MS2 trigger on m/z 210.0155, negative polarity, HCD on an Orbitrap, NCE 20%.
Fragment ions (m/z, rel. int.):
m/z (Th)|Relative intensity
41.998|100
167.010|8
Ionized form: [M-H]-
Which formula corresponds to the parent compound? C7H5N3O5
What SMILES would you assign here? [O-][N+](=O)c1cc(C(N)=O)cc([N+](=O)[O-])c1
Record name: 3,5-Dinitrobenzamide
